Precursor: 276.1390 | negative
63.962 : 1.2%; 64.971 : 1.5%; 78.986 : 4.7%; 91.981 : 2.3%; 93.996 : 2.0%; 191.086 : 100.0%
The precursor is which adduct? [M-H]-. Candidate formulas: C9H17F2N7O (0.0 ppm), C11H23N3O3S (+1.0 ppm), C14H19F4N (+3.3 ppm), C11H20FN3O4 (+9.0 ppm), C13H21F2NO3 (-9.6 ppm); 14 CHNOPSFCl formulas within 10 ppm. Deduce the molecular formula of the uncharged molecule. C11H23N3O3S. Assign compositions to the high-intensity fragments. 191.086 C7H15N2O2S-, 78.986 CH3O2S-. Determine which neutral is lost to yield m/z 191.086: C4H7NO. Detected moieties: sulfonamide; urea; piperidine. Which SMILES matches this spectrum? C1CCN(C(=O)NCCC)C(CNS(C)(=O)=O)C1. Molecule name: 2-(methanesulfonamidomethyl)-N-propylpiperidine-1-carboxamide. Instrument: Bruker timsTOF Pro 2. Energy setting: stepped 20/40/60 eV. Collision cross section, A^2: 174.8.
